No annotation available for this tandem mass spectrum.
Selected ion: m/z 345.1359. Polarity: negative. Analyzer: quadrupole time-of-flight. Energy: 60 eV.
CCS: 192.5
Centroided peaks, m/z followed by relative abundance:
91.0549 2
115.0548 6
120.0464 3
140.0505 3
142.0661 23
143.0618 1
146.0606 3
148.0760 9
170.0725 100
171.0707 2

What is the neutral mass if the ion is [M-H]-? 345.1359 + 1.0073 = 346.1432 Da.
Formula: C20H18N4O2, +0.6 ppm, RDBE 14 (one of 72 candidates at 10 ppm).
The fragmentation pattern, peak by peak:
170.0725 C10H8N3-, loss of C10H9NO2
148.0760 C9H10NO-, loss of C11H7N3O
146.0606 C9H8NO-, loss of C11H9N3O
120.0464 C7H6NO-, loss of C13H11N3O
These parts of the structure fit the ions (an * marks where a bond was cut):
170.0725 *Nc1ccc(-c2ccccc2)nn1
148.0760 *c1cc2c([nH]c1=O)CCCC2
146.0606 *c1cc2c([nH]c1=O)CCCC2
Taken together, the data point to O=C(Nc1ccc(-c2ccccc2)nn1)c1cc2c([nH]c1=O)CCCC2 (C20H18N4O2).
